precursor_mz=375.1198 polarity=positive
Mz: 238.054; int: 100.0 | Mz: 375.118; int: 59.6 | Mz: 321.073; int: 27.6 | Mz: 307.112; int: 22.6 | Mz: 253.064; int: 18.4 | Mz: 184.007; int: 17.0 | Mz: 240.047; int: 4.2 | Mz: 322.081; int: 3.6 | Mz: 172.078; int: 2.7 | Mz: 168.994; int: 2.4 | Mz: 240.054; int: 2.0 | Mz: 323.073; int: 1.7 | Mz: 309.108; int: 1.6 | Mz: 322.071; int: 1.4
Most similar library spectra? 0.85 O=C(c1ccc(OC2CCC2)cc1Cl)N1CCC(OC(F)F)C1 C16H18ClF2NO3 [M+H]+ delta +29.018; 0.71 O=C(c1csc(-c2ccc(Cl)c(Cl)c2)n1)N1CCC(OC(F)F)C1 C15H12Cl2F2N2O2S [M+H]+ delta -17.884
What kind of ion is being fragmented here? [M+H]+
Neutral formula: C16H20F2N2O4S
What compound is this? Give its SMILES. O=C(c1cccc(S(=O)(=O)NCC2CC2)c1)N1CCC(OC(F)F)C1
Instrument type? Bruker timsTOF Pro 2
Collision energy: 20 eV
CCS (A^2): 189.8
